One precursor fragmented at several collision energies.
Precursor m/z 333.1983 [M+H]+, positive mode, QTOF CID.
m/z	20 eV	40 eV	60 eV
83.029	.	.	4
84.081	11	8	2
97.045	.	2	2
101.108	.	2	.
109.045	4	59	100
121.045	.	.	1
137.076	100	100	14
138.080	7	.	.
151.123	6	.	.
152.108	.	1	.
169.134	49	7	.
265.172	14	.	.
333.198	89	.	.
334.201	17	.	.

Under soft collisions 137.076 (C9H10F+) leads; under hard collisions 109.045 (C7H6F+) leads.
Formula	C19H25FN2O2
Smiles	C1CN(C(=O)C(C)(C)c2cccc(F)c2)CCC1NC(=O)C1CC1
